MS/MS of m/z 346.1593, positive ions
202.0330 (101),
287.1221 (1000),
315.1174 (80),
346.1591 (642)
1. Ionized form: [M+H]+
2. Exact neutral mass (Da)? 345.1511
3. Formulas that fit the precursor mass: C18H23N3O2S (+2.7 ppm), C13H24ClN7S (+5.2 ppm), C12H23ClF3N5O (-6.7 ppm), C11H26ClFN5O2P (+6.8 ppm); 59 CHNOPSFCl formulas within 10 ppm
4. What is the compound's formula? C18H23N3O2S
5. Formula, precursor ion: C18H24N3O2S+
6. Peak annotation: 315.1174 C17H19N2O2S+, 287.1221 C16H19N2OS+, 202.0330 C11H8NOS+
7. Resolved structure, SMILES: CNC(=O)C(CC(C)C)NC(=O)c1sc(-c2ccccc2)nc1C
8. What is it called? N,4-dimethyl-2-[(4-methyl-2-phenyl-1,3-thiazol-5-yl)formamido]pentanamide
9. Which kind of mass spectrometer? Bruker timsTOF Pro 2
10. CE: 20 eV
11. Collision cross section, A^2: 191.0
